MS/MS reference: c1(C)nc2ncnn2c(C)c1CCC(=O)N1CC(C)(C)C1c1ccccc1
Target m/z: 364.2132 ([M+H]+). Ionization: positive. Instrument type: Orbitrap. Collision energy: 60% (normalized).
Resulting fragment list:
STRONG (30-100%): 161.082 [C8H9N4+] 203.093 [C10H11N4O+] | MEDIUM (5-30%): 175.098 [C9H11N4+] | WEAK (0-5%): 105.070 106.065 [C7H8N+] 148.075 162.090 163.062 185.083 [C10H9N4+] 232.120 [C11H14N5O+]
